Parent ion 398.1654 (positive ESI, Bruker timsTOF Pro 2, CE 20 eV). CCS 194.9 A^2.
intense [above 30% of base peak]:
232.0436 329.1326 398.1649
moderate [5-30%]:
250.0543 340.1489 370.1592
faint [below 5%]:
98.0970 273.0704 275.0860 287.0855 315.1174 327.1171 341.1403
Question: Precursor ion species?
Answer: [M+H]+
Question: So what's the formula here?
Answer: C20H23N5O2S
Question: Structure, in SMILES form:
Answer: C(=O)(c1csc(-c2ccc(OCC)cc2)n1)N1CCCC(Cn2ccnn2)C1
